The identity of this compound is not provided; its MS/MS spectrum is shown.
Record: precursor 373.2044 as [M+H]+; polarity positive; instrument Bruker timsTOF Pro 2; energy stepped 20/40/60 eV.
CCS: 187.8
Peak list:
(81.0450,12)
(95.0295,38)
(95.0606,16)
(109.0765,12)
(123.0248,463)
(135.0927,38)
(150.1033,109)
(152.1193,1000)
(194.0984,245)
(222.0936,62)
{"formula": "C20H25FN4O2", "smiles": "CC(C)C(NC(=O)c1ccccc1F)C(=O)N1CCC(c2ccn[nH]2)CC1"}
